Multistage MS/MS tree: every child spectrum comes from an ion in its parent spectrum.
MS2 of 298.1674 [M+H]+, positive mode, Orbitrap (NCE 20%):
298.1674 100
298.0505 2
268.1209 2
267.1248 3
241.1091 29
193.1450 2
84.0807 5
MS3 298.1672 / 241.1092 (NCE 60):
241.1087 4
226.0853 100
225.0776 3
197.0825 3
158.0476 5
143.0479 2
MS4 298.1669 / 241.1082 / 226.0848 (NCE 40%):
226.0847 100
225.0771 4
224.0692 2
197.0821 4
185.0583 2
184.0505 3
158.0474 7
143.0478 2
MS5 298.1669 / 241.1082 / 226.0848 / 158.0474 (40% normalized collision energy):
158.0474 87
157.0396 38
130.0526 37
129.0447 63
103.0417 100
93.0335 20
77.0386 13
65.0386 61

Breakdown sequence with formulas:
C16H20N5O+, minus C3H7N gives C13H13N4O+, minus CH3 gives C12H10N4O+
Based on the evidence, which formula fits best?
C16H19N5O
Name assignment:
Pipofezine
Proposed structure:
CN1CCN(c2cc3c(nn2)Oc2ccccc2N3C)CC1
